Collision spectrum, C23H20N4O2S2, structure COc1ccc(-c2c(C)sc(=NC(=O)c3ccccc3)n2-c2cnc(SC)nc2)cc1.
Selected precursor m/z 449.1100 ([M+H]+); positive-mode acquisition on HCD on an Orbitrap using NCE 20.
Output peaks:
(105.033 63) [C7H5O+] (130.005 3) (262.008 4)
(346.068 3) (371.037 3) (449.110 100) [C23H21N4O2S2+]
